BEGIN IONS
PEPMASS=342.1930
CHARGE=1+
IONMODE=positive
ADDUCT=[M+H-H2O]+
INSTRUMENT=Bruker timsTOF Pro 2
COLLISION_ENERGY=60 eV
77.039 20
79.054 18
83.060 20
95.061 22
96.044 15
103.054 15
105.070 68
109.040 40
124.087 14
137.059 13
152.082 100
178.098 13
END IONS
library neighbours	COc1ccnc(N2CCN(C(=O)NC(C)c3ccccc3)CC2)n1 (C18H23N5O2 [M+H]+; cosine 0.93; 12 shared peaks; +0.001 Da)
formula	C18H25N5O3
smiles	CCN1C(=O)CCC(C(=O)N(C)Cc2cc(C)on2)C1c1ccnn1C
